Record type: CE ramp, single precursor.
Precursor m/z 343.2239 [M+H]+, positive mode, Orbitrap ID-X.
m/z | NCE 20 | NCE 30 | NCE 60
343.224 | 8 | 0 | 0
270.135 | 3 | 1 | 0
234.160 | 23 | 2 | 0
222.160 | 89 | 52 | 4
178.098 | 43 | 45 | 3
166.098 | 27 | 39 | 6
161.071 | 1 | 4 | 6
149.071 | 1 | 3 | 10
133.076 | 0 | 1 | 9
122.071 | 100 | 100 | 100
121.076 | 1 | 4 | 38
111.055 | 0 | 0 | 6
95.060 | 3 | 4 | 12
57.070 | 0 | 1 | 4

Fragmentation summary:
234.160 C13H20N3O+; 222.160 C12H20N3O+; 178.098 C9H12N3O+; 166.098 C8H12N3O+; 122.071 C6H8N3+; 121.076 C7H9N2+; 95.060 C5H7N2+
MolecularFormula:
C18H26N6O
Tentative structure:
Cc1cnc(NCC2CC(=O)N(C(C)(C)C)C2c2cnn(C)c2)nc1
